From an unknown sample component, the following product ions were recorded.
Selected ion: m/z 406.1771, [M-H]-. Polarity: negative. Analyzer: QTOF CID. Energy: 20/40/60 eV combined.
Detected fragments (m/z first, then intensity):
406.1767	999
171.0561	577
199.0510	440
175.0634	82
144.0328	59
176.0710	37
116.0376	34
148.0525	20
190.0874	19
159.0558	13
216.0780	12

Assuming [M-H]-, subtracting the adduct gives 406.1771 + 1.0073 = 407.1844 Da for the neutral.
Accurate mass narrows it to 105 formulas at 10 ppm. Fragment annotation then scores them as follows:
C23H25N3O4 -0.3 ppm, 100%
C18H26ClN7O2 +1.8 ppm, 100%
C16H25N9O2S -2.0 ppm, 100%
C17H26N7O3P +2.2 ppm, 100%
C20H26FN3O5 -3.1 ppm, 100%
Tied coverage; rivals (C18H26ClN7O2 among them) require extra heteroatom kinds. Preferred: C23H25N3O4, -0.3 ppm, RDBE 13.
Identify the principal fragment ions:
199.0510 C11H7N2O2-, loss of C12H17NO2
176.0710 C10H10NO2-, loss of C13H14N2O2
175.0634 C10H9NO2-, loss of C13H15N2O2
171.0561 C10H7N2O-, loss of C13H17NO3
144.0328 C8H4N2O-, loss of C15H20NO3
116.0376 C7H4N2-, loss of C16H20NO4
Putative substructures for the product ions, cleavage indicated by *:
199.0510 *C(=O)CCc1nc(=O)c2ccccc2[nH]1
171.0561 *CCc1nc(=O)c2ccccc2[nH]1
144.0328 *c1nc(=O)c2ccccc2[nH]1
Record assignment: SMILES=COc1ccc(C2CCCN2C(=O)CCc2nc(=O)c3ccccc3[nH]2)cc1OC; formula=C23H25N3O4
